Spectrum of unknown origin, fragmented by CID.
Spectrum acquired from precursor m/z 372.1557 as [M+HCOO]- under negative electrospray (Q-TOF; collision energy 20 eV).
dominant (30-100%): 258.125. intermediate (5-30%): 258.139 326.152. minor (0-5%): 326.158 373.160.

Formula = C18H21N3O3
Smiles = c1cncc(CCNC(=O)C2CCCCN2C(=O)c2ccco2)c1
